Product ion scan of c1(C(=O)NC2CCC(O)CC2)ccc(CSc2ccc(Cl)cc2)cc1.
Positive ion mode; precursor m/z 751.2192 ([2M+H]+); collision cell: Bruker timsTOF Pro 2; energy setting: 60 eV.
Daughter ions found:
mz,intensity
81.070,7
91.054,6
134.060,13
215.134,3
278.040,100
358.104,3
CCS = 273.5
